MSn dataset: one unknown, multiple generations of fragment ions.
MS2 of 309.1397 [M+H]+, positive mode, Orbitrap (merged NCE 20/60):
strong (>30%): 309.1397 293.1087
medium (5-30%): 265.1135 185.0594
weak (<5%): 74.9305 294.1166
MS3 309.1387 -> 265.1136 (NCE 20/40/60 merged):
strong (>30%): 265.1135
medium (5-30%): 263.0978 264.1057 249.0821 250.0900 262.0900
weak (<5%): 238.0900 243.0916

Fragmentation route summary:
C19H18FN2O+ -(C2H4O)-> C17H14FN2+
FORMULA: C19H17FN2O
SMILES: COc1cccc(N2CCc3c(C)nc4c(F)cccc4c32)c1
